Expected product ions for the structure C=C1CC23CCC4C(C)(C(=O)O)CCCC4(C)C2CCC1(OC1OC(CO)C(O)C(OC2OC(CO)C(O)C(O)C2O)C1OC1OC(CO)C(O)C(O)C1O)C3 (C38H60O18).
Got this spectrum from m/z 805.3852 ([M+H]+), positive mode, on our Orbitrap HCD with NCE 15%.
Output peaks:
- STRONG [30-100%]: 145.0494,163.0600,325.1130
- MEDIUM [5-30%]: 85.0283,127.0388,289.0922,319.2268
- WEAK [0-5%]: 271.0819
